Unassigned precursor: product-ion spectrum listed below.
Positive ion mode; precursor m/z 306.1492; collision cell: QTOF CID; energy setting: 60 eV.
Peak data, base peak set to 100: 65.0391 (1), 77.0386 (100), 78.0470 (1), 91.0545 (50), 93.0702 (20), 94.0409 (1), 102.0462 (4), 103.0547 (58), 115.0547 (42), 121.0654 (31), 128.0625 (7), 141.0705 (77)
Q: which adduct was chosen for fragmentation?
[M+H]+
Give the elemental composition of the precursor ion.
C20H20NO2+
Annotated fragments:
141.0705 C11H9+; 128.0625 C10H8+; 121.0654 C8H9O+; 103.0547 C8H7+; 102.0462 C8H6+; 93.0702 C7H9+; 91.0545 C7H7+; 77.0386 C6H5+
Mass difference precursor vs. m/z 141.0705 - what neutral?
C9H11NO2
What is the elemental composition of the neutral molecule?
C20H19NO2
Translate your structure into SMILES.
Oc1ccc(CCNC(=O)Cc2cccc3ccccc23)cc1
